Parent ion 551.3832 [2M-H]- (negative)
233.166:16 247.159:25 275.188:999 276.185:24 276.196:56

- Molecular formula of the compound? C15H24N4O
- Which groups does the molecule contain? tertiary amine, pyrrolidine, pyrimidine
- Propose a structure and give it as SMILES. Nc1nc(O)cc(C2CCN(CCCC3CCC3)C2)n1
- Library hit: 2-amino-6-[1-(3-cyclobutylpropyl)pyrrolidin-3-yl]pyrimidin-4-ol
- Which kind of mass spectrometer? Bruker timsTOF Pro 2
- Collision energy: 40 eV
- Collision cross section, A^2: 272.6
